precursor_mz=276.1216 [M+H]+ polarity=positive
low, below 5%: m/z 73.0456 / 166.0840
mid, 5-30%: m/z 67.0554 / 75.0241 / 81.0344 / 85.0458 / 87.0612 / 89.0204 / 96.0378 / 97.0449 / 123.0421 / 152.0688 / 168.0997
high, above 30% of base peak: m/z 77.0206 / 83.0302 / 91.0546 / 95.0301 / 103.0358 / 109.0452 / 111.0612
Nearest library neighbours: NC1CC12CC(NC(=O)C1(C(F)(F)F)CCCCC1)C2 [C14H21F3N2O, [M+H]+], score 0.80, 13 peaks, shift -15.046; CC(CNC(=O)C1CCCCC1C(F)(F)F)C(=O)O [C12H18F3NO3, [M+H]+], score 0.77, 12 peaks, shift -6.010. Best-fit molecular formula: C13H16F3NO2. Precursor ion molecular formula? C13H17F3NO2+. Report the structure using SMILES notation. C1(CC(F)(F)F)CCN(C(=O)Cc2ccoc2)CC1. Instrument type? Bruker timsTOF Pro 2. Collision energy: 60 eV.
